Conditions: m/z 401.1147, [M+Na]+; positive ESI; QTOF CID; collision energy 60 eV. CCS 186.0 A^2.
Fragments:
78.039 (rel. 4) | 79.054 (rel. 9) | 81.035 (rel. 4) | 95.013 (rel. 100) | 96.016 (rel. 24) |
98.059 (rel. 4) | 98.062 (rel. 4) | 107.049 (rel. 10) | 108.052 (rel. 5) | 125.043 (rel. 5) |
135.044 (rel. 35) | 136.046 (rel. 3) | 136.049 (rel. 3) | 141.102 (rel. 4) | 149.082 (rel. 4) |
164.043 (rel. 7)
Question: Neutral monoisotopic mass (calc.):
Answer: 378.1249
Question: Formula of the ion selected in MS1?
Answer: C18H22N2NaO5S+
Question: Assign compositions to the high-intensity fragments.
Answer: 135.044 C8H7O2+; 107.049 C7H7O+; 98.062 C5H8NO+; 95.013 C5H3O2+; 81.035 C5H5O+; 79.054 C6H7+
Question: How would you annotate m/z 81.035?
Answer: C5H5O+
Question: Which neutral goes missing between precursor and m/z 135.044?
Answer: C10H15N2NaO3S
Question: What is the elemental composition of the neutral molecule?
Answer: C18H22N2O5S
Question: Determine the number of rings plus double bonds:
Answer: 9
Question: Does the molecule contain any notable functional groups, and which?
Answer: amide; imide; sulfone; benzene ring
Question: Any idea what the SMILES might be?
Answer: CS(=O)(=O)c1cccc(NC(=O)CCN2C(=O)C3CCCCC3C2=O)c1
